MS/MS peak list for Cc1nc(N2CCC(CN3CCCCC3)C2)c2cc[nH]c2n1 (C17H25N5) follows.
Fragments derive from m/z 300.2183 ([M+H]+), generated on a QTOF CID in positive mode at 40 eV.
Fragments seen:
300.218 128
217.147 76
215.130 458
203.127 37
187.098 93
161.082 905
134.072 64
132.055 102
107.061 28
98.097 999
